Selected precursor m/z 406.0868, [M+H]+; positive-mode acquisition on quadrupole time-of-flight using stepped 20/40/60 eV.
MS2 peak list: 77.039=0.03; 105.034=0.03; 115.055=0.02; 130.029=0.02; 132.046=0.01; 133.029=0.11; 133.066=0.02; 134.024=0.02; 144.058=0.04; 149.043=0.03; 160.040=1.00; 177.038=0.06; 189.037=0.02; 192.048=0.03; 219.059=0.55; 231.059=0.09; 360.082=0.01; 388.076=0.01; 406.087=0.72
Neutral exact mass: 405.0783. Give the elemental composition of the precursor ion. C21H16N3O4S+. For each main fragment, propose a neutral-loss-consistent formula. 231.059 C12H11N2OS+; 219.059 C11H11N2OS+; 160.040 C9H6NO2+; 133.029 C8H5O2+; 105.034 C7H5O+. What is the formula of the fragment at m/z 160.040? C9H6NO2+. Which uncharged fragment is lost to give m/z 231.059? C9H5NO3. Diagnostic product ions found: 105.034 = benzoyl, 77.039 = phenyl. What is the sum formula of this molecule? C21H15N3O4S. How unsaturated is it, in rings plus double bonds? 16. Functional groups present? amide, imide, benzene ring, thiazole. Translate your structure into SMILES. O=C(CN1C(=O)c2ccccc2C1=O)Nc1nc(-c2ccc3c(c2)CCO3)cs1.
